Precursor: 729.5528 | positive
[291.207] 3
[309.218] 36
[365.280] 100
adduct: [2M+H]+
formula: C21H36N2O3
smiles: CC(C)(C)OC(=O)C1C(CNC2CCN(C(=O)C3CCCC3)C2)C1(C)C
instrument: Bruker timsTOF Pro 2
collision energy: 20 eV
ccs: 269.9
